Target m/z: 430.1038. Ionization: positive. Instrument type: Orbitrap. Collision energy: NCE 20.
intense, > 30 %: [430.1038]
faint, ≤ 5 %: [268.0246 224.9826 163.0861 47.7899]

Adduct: [M+H]+
Candidate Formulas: C18H18F3N3O4S (-1.1 ppm), C15H19F4N3O5S (-3.8 ppm), C14H25F5NO2PS2 (-4.5 ppm), C15H25ClF5NOS2 (-4.9 ppm); 129 CHNOPSFCl formulas within 5 ppm
Formula: C18H18F3N3O4S
Precursor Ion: C18H19F3N3O4S+
Rdbe: 10
Groups: sulfonamide, benzene ring, furan, pyrazole, trifluoromethyl
Smiles: Cc1nn(CCNS(=O)(=O)c2ccc(OC(F)(F)F)cc2)c(C)c1-c1ccco1
